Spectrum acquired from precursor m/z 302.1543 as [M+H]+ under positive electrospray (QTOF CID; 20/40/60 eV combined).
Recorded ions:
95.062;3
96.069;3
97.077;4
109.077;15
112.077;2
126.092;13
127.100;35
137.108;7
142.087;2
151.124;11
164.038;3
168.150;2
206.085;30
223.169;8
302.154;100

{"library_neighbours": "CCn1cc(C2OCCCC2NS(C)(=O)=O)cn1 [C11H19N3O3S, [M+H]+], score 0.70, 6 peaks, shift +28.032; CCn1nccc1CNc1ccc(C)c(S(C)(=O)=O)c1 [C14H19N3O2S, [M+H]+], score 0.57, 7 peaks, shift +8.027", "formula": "C13H23N3O3S", "fragments": "223.169 C12H21N3O+, 206.085 C8H16NO3S+, 151.124 C9H15N2+, 137.108 C8H13N2+, 127.100 C7H13NO+, 126.092 C7H12NO+, 109.077 C6H9N2+, 97.077 C5H9N2+", "smiles": "Cc1cc(C)n(CC(C)CNC(=O)C(C)S(C)(=O)=O)n1"}
